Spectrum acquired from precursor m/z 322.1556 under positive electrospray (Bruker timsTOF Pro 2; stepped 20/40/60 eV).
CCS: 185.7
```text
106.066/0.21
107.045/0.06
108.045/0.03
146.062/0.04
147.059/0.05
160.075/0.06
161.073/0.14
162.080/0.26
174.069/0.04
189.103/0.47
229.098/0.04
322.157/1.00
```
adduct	[M+H]+
candidate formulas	C16H20FN3O3 (-1.7 ppm), C19H19N3O2 (+1.9 ppm), C18H24ClNO2 (-3.8 ppm), C11H23F4N3OS (-4.6 ppm), C14H19F4N3O (+5.9 ppm); 33 CHNOPSFCl formulas within 10 ppm
formula	C19H19N3O2
precursor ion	C19H20N3O2+
fragments	189.103 C11H13N2O+; 162.080 C9H10N2O+; 106.066 C7H8N+
smiles	c1cccc(N2CCC(Nc3ccc4oc(CC)nc4c3)C2=O)c1
name	3-[(2-ethyl-1,3-benzoxazol-5-yl)amino]-1-phenylpyrrolidin-2-one
